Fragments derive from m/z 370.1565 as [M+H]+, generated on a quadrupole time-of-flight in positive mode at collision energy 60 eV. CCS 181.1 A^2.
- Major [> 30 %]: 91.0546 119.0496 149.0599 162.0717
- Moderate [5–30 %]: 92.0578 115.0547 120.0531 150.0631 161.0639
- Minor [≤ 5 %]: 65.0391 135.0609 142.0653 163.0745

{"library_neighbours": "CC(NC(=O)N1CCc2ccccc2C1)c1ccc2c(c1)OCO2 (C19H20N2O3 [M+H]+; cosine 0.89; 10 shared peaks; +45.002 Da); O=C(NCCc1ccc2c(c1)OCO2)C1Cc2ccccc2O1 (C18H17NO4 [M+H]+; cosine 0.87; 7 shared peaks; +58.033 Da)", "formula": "C20H20FN3O3", "groups": "urea; benzene ring; indole; aryl fluoride", "smiles": "CC(NC(=O)NCCc1c[nH]c2ccc(F)cc12)c1ccc2c(c1)OCO2", "name": "1-[1-(1,3-dioxaindan-5-yl)ethyl]-3-[2-(5-fluoro-1H-indol-3-yl)ethyl]urea"}
